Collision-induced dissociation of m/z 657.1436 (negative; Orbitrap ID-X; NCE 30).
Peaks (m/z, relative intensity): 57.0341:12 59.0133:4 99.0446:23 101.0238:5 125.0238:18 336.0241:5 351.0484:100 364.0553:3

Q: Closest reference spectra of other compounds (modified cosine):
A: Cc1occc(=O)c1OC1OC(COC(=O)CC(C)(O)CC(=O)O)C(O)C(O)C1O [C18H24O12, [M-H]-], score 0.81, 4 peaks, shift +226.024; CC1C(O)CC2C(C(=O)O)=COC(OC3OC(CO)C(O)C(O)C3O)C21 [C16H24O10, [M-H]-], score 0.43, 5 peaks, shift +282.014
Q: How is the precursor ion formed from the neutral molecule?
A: [M-H]-
Q: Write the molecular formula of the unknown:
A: C31H30O16
Q: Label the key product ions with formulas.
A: 351.0484 C19H11O7-, 125.0238 C6H5O3-, 101.0238 C4H5O3-, 99.0446 C5H7O2-, 57.0341 C3H5O-
Q: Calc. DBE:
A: 17
Q: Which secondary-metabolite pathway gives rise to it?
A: Shikimates and Phenylpropanoids; Coumarins; Simple coumarins
Q: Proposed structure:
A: COc1cc2cc(Oc3ccc4ccc(=O)oc4c3)c(=O)oc2cc1OC1OC(COC(=O)CC(C)(O)CC(=O)O)C(O)C(O)C1O
Q: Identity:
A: HY-N8128
